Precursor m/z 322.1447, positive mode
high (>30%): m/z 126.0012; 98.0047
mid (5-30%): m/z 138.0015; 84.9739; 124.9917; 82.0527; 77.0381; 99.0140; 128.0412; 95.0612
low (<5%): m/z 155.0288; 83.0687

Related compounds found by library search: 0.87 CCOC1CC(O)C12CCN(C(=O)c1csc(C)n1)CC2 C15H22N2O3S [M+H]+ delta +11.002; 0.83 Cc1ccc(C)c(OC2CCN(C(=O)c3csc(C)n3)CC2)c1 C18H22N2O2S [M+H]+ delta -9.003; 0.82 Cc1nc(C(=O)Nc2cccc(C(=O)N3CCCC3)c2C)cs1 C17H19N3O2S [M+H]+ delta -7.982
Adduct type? [M+H]+
What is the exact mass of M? 321.1372
Molecular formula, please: C13H19N7OS
SMILES: s1cc(C(=O)N2CCCC(Cc3nnn[nH]3)C2)nc1CCN
MS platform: Bruker timsTOF Pro 2
Energy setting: 60 eV
CCS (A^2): 174.2
